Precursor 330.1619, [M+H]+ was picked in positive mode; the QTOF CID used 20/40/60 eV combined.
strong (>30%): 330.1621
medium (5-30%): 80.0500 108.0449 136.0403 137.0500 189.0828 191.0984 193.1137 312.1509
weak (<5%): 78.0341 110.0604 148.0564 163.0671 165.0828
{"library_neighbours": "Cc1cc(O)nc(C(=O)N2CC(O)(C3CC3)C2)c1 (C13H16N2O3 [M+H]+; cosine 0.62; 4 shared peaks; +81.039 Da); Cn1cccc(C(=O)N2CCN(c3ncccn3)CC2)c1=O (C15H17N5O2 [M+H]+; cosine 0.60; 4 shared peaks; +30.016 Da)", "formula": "C18H20FN3O2", "fragments": "312.1509 C18H19FN3O+; 193.1137 C11H14FN2+; 191.0984 C11H12FN2+; 189.0828 C11H10FN2+; 137.0500 C7H6FN2+; 136.0403 C7H6NO2+; 108.0449 C6H6NO+; 80.0500 C5H6N+", "neutral_losses": "H2O (water) to 312.1509", "smiles": "Cn1ccc(C(=O)Nc2cc(F)ccc2N2CCCCC2)cc1=O"}
